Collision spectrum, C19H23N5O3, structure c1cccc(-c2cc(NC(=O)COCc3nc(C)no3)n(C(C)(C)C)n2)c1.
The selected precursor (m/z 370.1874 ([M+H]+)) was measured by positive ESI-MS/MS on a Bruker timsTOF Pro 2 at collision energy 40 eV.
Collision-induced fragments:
mass: 69.046,97.041,127.051,145.077,160.088,170.072,172.088,200.083
I: 6,42,76,7,26,6,100,25
label: C3H5N2+,C4H5N2O+,C5H7N2O2+,C9H9N2+,C9H10N3+,C10H8N3+,C10H10N3+,C11H10N3O+
